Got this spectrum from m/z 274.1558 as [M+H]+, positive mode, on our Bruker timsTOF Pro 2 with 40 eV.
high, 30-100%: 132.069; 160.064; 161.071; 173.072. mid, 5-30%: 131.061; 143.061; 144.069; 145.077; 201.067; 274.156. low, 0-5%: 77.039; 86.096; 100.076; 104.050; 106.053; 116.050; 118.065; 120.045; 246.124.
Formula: C15H19N3O2
Rdbe: 8
Smiles: CCN(CC)C(=O)COc1cccc(-n2ccnc2)c1
